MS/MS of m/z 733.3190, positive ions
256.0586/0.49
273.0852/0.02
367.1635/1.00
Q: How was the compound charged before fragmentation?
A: [2M+H]+
Q: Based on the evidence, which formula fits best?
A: C19H21F3N2O2
Q: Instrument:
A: Bruker timsTOF Pro 2
Q: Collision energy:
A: 60 eV
Q: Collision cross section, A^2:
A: 258.7
